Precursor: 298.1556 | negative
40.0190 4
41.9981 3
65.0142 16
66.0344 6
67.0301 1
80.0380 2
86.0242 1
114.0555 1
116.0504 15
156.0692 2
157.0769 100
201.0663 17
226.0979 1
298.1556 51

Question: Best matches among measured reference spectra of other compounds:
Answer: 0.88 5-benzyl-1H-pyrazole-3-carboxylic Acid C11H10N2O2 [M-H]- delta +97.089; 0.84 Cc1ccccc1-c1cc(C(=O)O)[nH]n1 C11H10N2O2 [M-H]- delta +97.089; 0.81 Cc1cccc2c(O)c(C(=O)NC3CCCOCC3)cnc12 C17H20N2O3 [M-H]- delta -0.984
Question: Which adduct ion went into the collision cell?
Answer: [M-H]-
Question: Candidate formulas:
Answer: C14H25ClF3N (+0.4 ppm), C17H21N3O2 (-1.7 ppm), C10H18FN9O (+3.5 ppm), C10H21N9S (-4.0 ppm), C11H27Cl2N5 (-4.9 ppm); 11 CHNOPSFCl formulas within 5 ppm
Question: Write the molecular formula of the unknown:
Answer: C17H21N3O2
Question: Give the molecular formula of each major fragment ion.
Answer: 157.0769 C10H9N2-, 66.0344 C4H4N-, 65.0142 C3HN2-
Question: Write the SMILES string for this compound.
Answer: CCC1CN(C(=O)c2cc(Cc3ccccc3)[nH]n2)CCO1
Question: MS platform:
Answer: Orbitrap ID-X, MSn scans merged into one pseudo-MS2
Question: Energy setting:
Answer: merged NCE 20/30/40/60
